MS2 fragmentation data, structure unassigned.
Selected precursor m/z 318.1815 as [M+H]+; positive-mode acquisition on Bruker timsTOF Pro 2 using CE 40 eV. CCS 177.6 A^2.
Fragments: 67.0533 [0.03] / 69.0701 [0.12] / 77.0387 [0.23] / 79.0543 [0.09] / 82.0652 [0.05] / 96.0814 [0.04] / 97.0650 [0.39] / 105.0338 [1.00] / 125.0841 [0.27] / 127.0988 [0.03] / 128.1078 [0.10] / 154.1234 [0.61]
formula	C17H23N3O3
smiles	c1ccccc1-c1nnc(C(C)N(C)CC2(O)CCOCC2)o1
